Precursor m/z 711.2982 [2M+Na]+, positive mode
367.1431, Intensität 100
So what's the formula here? C19H21FN2O3. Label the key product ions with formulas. 367.1431 C19H21FN2NaO3+. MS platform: Bruker timsTOF Pro 2. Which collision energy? 20/40/60 eV combined. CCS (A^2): 260.8.
